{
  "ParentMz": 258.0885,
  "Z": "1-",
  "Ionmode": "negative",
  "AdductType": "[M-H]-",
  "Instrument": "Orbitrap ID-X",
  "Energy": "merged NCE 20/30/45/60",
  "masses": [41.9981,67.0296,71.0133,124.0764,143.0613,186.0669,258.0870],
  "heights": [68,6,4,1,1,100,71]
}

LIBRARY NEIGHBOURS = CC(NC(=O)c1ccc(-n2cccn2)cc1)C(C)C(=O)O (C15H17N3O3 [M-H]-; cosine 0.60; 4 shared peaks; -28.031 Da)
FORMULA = C13H13N3O3
DIAGNOSTIC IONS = 41.9981 = cyanate
GROUPS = carboxylic acid; amide; benzene ring; imidazole
SMILES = O=C(O)CCNC(=O)c1cccc(-n2ccnc2)c1
